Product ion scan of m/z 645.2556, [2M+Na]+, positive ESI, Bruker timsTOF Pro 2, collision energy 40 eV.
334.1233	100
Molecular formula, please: C16H19F2NO3
State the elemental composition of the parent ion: C32H38F4N2NaO6+
Calc. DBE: 7
